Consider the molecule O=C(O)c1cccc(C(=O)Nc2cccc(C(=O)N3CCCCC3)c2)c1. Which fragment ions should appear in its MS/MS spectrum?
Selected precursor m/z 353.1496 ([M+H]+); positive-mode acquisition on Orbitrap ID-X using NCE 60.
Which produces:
{"peaks": [[65.0383, 10, "C5H5+"], [69.0696, 14, "C5H9+"], [91.0540, 80, "C7H7+"], [117.0696, 35], [121.0281, 11, "C7H5O2+"], [133.0282, 100, "C8H5O2+"], [149.0232, 77, "C8H5O3+"], [166.0649, 6, "C12H8N+"], [194.0602, 9, "C13H8NO+"], [195.0677, 16, "C13H9NO+"], [196.0755, 30, "C13H10NO+"], [206.0599, 15, "C14H8NO+"], [212.0708, 7, "C13H10NO2+"], [222.0551, 22, "C14H8NO2+"], [223.0630, 25, "C14H9NO2+"], [224.0706, 23, "C14H10NO2+"], [252.0656, 34, "C15H10NO3+"], [270.0757, 7, "C15H12NO4+"]]}
